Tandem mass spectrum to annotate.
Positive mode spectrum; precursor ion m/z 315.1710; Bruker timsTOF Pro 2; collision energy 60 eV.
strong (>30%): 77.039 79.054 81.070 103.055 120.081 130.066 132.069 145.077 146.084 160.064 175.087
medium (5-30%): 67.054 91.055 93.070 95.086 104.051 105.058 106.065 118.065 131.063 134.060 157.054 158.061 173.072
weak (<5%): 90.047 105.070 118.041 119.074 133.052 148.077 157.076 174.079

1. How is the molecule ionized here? [M+H]+
2. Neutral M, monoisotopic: 314.1630
3. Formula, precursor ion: C18H23N2O3+
4. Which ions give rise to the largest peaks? 175.087 C10H11N2O+; 160.064 C9H8N2O+; 132.069 C8H8N2+; 120.081 C8H10N+; 81.070 C6H9+
5. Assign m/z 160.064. C9H8N2O+
6. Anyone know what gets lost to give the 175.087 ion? C8H12O2
7. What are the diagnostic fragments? 77.039 = phenyl
8. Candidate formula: C18H22N2O3
9. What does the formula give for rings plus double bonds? 9
10. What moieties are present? carboxylic acid, aniline nitrogen, benzene ring
11. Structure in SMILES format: Cc1ccc(-c2ncco2)cc1NC1CCC(CC(=O)O)CC1
